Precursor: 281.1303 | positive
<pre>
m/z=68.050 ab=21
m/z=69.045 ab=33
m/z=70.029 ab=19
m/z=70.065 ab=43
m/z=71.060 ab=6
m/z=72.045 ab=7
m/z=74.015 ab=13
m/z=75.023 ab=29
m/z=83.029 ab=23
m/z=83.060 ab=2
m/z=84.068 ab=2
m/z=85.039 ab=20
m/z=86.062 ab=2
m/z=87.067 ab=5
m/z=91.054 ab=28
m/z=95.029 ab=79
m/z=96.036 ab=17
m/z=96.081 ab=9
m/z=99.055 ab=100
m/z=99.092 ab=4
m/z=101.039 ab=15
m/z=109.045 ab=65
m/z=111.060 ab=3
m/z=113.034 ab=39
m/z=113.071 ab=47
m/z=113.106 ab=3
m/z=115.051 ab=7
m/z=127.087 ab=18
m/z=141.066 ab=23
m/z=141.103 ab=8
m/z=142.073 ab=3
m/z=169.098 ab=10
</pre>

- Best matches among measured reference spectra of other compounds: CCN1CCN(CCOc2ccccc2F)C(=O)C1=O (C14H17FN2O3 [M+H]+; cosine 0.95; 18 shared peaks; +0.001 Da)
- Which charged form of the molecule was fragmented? [M+H]+
- Based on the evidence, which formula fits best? C14H17FN2O3
- Assign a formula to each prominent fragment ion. 113.071 C5H9N2O+, 109.045 C7H6F+, 99.055 C4H7N2O+, 95.029 C6H4F+, 70.065 C4H8N+
- Suggested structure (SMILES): CCN1CCN(CCOc2ccc(F)cc2)C(=O)C1=O
- Which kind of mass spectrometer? Bruker timsTOF Pro 2
- CE: 60 eV
- CCS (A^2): 161.8
